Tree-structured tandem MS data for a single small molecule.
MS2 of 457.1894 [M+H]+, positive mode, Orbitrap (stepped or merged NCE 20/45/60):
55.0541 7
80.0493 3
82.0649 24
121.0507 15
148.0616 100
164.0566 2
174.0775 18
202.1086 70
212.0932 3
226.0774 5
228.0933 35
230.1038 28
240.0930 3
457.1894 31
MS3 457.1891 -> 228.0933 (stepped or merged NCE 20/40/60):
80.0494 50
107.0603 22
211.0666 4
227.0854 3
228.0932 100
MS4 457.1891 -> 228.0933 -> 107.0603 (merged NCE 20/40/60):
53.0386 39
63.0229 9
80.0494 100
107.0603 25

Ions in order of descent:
C24H22FN8O+ -(C11H11N5O)-> C13H11FN3+ -(C7H4FN)-> C6H7N2+
Predicted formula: C24H21FN8O. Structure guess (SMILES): O=C(Nc1ccc2nc(-c3cccc(F)c3)[nH]c2c1)C1CCN(c2ccc3nncn3n2)CC1.
